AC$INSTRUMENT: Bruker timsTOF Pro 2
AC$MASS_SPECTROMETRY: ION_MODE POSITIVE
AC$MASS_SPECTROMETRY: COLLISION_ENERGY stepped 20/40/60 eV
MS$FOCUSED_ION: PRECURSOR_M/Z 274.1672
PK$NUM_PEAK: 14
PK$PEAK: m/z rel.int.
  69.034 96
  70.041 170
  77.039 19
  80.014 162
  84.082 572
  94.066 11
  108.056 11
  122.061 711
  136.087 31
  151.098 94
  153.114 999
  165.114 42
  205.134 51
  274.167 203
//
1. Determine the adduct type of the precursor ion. [M+H]+
2. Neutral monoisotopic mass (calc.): 273.1590
3. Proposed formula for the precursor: C14H20N5O+
4. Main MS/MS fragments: 205.134 C12H17N2O+, 165.114 C8H13N4+, 153.114 C7H13N4+, 151.098 C7H11N4+, 122.061 C7H8NO+, 84.082 C5H10N+, 80.014 C4H2NO+, 70.041 C2H4N3+
5. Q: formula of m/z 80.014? C4H2NO+
6. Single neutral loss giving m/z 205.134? C2H3N3
7. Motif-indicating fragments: 84.082 = tetrahydropyridinium (piperidine type)
8. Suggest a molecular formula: C14H19N5O
9. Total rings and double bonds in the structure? 8
10. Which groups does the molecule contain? tertiary amine, piperidine
11. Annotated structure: c1nc(C2CCCCN2Cc2cnoc2C2CC2)n[nH]1
